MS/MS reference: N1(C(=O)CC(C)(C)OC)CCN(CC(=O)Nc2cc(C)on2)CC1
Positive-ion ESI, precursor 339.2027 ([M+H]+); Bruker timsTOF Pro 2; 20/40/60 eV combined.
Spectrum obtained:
{"peakList": [[99.0561, 29, "C4H7N2O+"], [99.0927, 345, "C5H11N2+"], [125.0717, 150, "C6H9N2O+"], [152.1077, 21, "C9H14NO+"], [153.0665, 72, "C7H9N2O2+"], [181.1345, 171, "C10H17N2O+"], [223.1199, 106, "C10H15N4O2+"], [225.1353, 566, "C10H17N4O2+"], [251.1146, 68, "C11H15N4O3+"], [307.1770, 1000, "C15H23N4O3+"], [339.2036, 97, "C16H27N4O4+"]]}
CCS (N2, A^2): 185.7
